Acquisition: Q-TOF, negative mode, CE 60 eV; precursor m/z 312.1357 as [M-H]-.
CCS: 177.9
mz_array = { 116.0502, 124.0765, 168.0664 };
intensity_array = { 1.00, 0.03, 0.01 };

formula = C17H19N3O3
fragments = 124.0765 C7H10NO-
rdbe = 10
smiles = O=C(NC1CCC(C(=O)O)CC1)c1ccnn1-c1ccccc1
